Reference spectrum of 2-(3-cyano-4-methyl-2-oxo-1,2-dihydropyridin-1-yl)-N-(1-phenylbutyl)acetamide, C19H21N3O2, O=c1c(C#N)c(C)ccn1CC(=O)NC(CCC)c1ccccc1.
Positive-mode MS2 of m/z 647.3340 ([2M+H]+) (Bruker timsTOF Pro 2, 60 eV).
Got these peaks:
206.095 (3), 175.051 (100), 147.056 (47), 133.100 (3), 119.060 (4), 91.055 (54)
Collision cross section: 247.9
